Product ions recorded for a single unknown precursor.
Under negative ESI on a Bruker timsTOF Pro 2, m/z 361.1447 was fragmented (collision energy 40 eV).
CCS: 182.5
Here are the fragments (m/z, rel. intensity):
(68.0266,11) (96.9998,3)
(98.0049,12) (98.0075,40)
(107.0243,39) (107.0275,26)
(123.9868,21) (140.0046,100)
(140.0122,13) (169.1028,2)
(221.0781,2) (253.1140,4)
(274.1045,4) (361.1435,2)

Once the [M-H]- adduct is accounted for, M = 361.1447 + 1.0073 = 362.1520 Da.
Elemental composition C16H22N6O2S (-1.4 ppm, RDBE 9), picked from 86 formulas within 10 ppm.
Product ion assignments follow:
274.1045 C14H16N3OS-, loss of C2H5N3O
123.9868 C5H2NOS-, loss of C11H19N5O
98.0075 C4H4NS-, loss of C12H17N5O2
68.0266 C2H2N3-, loss of C14H19N3O2S
The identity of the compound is CC(C(=O)Nc1sccc1C(N)=O)N1CCC(Cn2ccnn2)CC1, formula C16H22N6O2S.
Note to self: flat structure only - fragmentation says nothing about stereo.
